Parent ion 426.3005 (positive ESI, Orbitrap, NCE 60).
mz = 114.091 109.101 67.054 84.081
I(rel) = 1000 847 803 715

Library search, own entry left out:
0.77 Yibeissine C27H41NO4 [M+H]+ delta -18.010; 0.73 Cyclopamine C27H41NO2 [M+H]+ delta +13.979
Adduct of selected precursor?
[M+H]+
Anyone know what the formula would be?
C27H39NO3
Q: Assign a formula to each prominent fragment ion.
114.091 C6H12NO+, 109.101 C8H13+, 84.081 C5H10N+, 67.054 C5H7+
Indicative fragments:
84.081 = tetrahydropyridinium (piperidine type)
Substructure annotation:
ketone, alcohol, secondary amine, piperidine
Which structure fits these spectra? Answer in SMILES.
CC1=C2C(=O)C3C(CC=C4CC(O)CCC43C)C2CCC12OC1CC(C)CNC1C2C
Which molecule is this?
Jervine
Source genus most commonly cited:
Veratrum
